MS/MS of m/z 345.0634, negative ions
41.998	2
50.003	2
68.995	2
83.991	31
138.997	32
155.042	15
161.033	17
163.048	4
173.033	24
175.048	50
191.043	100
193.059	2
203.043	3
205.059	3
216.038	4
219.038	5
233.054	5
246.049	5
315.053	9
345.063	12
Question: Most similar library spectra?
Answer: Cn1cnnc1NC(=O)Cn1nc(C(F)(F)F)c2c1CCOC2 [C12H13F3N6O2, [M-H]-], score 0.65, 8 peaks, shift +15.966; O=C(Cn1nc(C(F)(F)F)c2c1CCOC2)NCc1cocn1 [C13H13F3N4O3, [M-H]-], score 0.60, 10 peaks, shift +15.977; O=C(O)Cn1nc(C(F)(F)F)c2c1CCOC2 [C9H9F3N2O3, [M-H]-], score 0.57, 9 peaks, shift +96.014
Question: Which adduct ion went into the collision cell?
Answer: [M-H]-
Question: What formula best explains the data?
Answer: C13H13F3N4O2S
Question: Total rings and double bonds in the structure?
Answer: 8
Question: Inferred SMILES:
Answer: O=C(Cn1nc(C(F)(F)F)c2c1CCOC2)NCc1nccs1
Question: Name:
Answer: N-[(1,3-thiazol-2-yl)methyl]-2-[3-(trifluoromethyl)-1H,4H,6H,7H-pyrano[4,3-c]pyrazol-1-yl]acetamide
Question: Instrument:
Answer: Orbitrap ID-X
Question: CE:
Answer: NCE 30%
